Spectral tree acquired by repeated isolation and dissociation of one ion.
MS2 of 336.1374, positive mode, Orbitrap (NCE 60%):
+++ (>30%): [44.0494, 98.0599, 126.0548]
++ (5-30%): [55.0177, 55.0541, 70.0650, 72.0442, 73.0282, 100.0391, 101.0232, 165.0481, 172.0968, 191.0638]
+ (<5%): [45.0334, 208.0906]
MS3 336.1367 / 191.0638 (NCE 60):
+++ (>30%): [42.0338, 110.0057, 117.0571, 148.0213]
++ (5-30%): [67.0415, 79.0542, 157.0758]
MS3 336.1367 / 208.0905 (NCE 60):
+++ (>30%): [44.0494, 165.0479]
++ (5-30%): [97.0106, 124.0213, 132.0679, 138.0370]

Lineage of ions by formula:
C16H22N3O3S+, minus C6H11NO3 gives C10H11N2S+
C16H22N3O3S+, minus C6H8O3 gives C10H14N3S+
Q: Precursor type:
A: [M+H]+
Q: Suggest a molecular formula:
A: C16H21N3O3S
Q: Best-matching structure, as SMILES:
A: CCOC(=O)CCC(=O)NCCn1nc(-c2cccs2)cc1C
